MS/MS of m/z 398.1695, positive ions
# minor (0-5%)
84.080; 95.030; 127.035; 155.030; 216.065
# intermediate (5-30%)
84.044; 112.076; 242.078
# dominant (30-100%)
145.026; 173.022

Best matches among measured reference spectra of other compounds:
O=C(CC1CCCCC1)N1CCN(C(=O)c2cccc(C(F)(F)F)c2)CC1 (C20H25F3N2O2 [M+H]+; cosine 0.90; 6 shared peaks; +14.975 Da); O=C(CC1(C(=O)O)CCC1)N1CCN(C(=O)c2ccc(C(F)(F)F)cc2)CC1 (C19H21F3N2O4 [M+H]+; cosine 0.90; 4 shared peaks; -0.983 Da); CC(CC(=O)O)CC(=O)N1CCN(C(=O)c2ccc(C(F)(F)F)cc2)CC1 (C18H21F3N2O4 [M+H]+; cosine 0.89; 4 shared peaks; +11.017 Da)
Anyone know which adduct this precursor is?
[M+H]+
Candidate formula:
C19H22F3N3O3
Double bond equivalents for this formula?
9
Anyone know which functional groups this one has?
amide, lactam, benzene ring, piperazine, trifluoromethyl
Molecular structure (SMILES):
O=C1CC(C(=O)N2CCN(C(=O)c3cccc(C(F)(F)F)c3)CC2)CN1CC
Which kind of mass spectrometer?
Bruker timsTOF Pro 2
Which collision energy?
60 eV
Collision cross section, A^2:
178.8
